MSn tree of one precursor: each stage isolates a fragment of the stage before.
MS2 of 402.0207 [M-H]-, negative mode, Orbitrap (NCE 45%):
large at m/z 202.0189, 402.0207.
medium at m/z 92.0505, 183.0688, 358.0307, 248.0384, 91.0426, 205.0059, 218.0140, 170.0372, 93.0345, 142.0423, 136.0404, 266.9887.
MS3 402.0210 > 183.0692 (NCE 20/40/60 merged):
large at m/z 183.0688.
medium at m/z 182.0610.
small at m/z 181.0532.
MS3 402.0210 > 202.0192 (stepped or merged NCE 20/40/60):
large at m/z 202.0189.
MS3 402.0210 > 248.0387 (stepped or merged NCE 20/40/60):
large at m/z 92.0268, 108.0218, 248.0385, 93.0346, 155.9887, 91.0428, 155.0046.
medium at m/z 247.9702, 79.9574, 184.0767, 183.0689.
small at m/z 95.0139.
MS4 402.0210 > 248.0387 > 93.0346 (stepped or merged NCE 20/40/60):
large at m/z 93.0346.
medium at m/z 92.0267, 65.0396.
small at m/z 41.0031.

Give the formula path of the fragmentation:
C19H13ClNO5S- -(C7H6NO4S)-> C12H7ClO-
C19H13ClNO5S- -(C7H3ClO2)-> C12H10NO3S- -(C6H5NO2S)-> C6H5O-
Q: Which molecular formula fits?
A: C19H14ClNO5S
Q: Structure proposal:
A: O=C(O)c1cccc(NS(=O)(=O)c2ccc(Oc3ccccc3Cl)cc2)c1
